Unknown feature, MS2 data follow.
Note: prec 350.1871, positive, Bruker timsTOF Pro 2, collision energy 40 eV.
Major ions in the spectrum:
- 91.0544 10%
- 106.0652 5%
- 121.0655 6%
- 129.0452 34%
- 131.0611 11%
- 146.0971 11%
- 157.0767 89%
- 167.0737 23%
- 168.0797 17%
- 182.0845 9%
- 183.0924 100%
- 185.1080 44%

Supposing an [M+H]+ ion, M works out to 350.1871 - 1.0073 = 349.1798 Da.
formula_candidates=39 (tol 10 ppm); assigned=C21H23N3O2; error=+2.3 ppm; rdbe=12
Interpreting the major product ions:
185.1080 C12H13N2+, loss of C9H11NO2
183.0924 C12H11N2+, loss of C9H13NO2
168.0797 C12H10N+, loss of C9H14N2O2
167.0737 C12H9N+, loss of C9H15N2O2
157.0767 C10H9N2+, loss of C11H15NO2
146.0971 C10H12N+, loss of C11H12N2O2
131.0611 C8H7N2+, loss of C13H17NO2
129.0452 C8H5N2+, loss of C13H19NO2
91.0544 C7H7+, loss of C14H17N3O2; benzyl/tropylium
Fragment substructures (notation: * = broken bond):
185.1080 *C1CCN(c2ccccc2C#N)CC1
183.0924 *C1CCN(c2ccccc2C#N)CC1
91.0544 *C(*)c1ccccc1
So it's COC(C(=O)NC1CCN(c2ccccc2C#N)CC1)c1ccccc1, which fits C21H23N3O2.
